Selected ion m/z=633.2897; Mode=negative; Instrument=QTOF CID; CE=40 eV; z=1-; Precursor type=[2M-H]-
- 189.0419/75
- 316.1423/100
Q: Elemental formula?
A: C15H19N5O3
Q: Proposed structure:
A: O=C(NCc1nc(-c2ccco2)n[nH]1)N1C2CCC1CC(O)C2
